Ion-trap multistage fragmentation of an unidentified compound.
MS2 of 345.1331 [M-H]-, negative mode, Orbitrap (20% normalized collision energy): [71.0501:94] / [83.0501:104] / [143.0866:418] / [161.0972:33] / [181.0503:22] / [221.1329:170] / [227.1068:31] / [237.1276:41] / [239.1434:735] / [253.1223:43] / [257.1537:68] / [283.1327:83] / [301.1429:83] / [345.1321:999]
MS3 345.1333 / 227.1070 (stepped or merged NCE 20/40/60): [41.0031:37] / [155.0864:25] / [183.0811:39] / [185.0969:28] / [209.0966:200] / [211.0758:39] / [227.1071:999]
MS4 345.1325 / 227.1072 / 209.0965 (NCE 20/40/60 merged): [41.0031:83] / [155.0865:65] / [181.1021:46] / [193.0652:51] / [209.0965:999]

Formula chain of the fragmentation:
C19H21O6-, minus C4H6O4 gives C15H15O2-, minus H2O gives C15H13O-
formula: C19H22O6
name: Gibberellins
smiles: C=C1CC23CC1(O)CCC2C12C=CC(O)C(C)(C(=O)O1)C2C3C(=O)O
